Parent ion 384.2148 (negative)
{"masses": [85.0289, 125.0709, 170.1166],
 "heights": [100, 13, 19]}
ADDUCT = [M+HCOO]-
CANDIDATE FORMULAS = C14H30FN3O5 (-1.0 ppm), C17H29N3O4 (+2.3 ppm), C15H34FN3S2 (-3.6 ppm), C10H26FN9O3 (+6.9 ppm); 24 CHNOPSFCl formulas within 10 ppm
FORMULA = C17H29N3O4
FRAGMENTS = 125.0709 C6H9N2O-, 85.0289 C4H5O2-
SMILES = CC(=O)N1CCC(NC(=O)N2CC(C)(C)OC3(CCOC3)C2)CC1
NAME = N-(1-acetylpiperidin-4-yl)-7,7-dimethyl-2,6-dioxa-9-azaspiro[4.5]decane-9-carboxamide
INSTRUMENT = Bruker timsTOF Pro 2
COLLISION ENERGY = 40 eV
CCS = 196.2
